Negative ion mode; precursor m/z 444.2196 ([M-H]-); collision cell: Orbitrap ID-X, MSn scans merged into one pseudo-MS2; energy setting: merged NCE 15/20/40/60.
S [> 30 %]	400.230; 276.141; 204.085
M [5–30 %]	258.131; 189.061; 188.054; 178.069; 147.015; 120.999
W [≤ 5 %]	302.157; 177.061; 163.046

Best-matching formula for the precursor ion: C25H34NO4S-
Note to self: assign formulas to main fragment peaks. 400.230 C24H34NO2S-; 276.141 C16H22NOS-; 258.131 C16H20NS-; 204.085 C12H14NS-; 178.069 C10H12NS-
What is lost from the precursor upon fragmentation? CO2 (carbon dioxide) to 400.230
So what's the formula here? C25H35NO4S
What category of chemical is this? Organoheterocyclic compounds > Thiophenes > Thiophene carboxylic acids and derivatives
Groups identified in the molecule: carboxylic acid; amide; alcohol; thiophene; alkyne
Which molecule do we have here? Lomibuvir
Connectivity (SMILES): CC1CCC(C(=O)N(c2cc(C#CC(C)(C)C)sc2C(=O)O)C2CCC(O)CC2)CC1
